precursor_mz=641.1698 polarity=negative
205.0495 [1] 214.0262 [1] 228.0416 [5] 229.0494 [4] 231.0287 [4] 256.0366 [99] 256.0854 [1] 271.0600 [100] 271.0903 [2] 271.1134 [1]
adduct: [M+HCOO]-
neutral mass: 596.1741
candidate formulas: C28H30F2O12 (+1.8 ppm), C21H31Cl2F5N6O4 (+2.0 ppm), C27H32O15 (-4.2 ppm), C21H31ClF2N8O6S (-4.7 ppm); 426 CHNOPSFCl formulas within 5 ppm
formula: C27H32O15
fragments: 271.0600 C15H11O5-; 256.0366 C14H8O5-; 228.0416 C13H8O4-
rdbe: 12
np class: Polyketides > Xanthones
name: Isorubrofusarin-6-O-|A-gentiobioside
smiles: COc1cc(OC2OC(COC3OC(CO)C(O)C(O)C3O)C(O)C(O)C2O)c2c(c1)cc(O)c1c(=O)cc(C)oc12
instrument: Orbitrap ID-X
collision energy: NCE 60%
